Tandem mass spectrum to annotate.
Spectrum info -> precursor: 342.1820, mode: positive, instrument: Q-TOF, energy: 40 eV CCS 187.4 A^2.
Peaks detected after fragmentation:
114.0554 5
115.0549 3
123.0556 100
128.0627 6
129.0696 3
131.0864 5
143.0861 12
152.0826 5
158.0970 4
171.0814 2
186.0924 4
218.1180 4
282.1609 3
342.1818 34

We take [M+H]+, so the intact neutral weighs 342.1820 - 1.0073 = 341.1747 Da.
10 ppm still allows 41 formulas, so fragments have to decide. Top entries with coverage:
C19H23N3O3 +2.3 ppm, 100%
C13H24N7O2P +5.3 ppm, 100%
C12H20FN9O2 +6.8 ppm, 100%
Candidate C19H23N3O3 preferred (+2.3 ppm, RDBE 10); candidates such as C13H24N7O2P achieve the same coverage only with more heteroatom kinds.
Candidate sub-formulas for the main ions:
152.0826 C7H10N3O+, loss of C12H14O2
143.0861 C11H11+, loss of C8H13N3O3
131.0864 C10H11+, loss of C9H13N3O3
128.0627 C10H8+, loss of C9H16N3O3
123.0556 C6H7N2O+, loss of C13H17NO2
Identified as COC(=O)C1(c2ccccc2)CCN(C(=O)c2cc(C)nn2C)CC1 (molecular formula C19H23N3O3).
